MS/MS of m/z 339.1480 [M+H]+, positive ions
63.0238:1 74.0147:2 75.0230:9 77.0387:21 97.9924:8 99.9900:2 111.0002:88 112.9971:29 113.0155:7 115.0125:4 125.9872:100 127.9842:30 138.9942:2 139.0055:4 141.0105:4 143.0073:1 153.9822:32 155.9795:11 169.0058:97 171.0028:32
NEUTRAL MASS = 338.1397
FORMULA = C17H23ClN2O3
NAME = 1-(5-chloro-2-methoxybenzoyl)-4-[(oxolan-2-yl)methyl]piperazine
SMILES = COc1ccc(Cl)cc1C(=O)N1CCN(CC2CCCO2)CC1
INSTRUMENT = Bruker timsTOF Pro 2
COLLISION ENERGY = 60 eV
CCS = 185.1
